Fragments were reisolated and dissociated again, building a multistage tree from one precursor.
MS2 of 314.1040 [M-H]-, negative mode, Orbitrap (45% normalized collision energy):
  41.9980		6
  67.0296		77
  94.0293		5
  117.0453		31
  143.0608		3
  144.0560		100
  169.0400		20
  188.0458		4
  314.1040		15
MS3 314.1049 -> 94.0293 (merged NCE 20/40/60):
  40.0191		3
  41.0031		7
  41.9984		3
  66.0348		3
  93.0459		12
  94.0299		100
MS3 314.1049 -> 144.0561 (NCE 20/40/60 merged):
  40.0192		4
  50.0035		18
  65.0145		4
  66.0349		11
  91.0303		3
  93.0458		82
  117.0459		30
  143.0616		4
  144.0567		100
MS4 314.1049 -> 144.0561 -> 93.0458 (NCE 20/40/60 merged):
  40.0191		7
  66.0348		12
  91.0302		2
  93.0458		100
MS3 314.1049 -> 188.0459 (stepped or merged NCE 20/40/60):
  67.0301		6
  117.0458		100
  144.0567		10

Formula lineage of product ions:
C18H12N5O- -(C10H6N2O)-> C8H6N3- -(C3HN)-> C5H5N2-
1. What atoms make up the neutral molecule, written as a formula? C18H13N5O
2. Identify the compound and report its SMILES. n1cc(C(=O)Nc2cccc3ncccc23)ccc1-n1cccn1
